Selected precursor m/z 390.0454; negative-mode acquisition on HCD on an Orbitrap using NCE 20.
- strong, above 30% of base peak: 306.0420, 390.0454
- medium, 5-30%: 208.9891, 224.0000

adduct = [M-H]-
neutral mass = 391.0524
formula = C16H16F3NO3S2
smiles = O=S(=O)(NCC(O)(c1cccs1)C1CC1)c1cccc(C(F)(F)F)c1
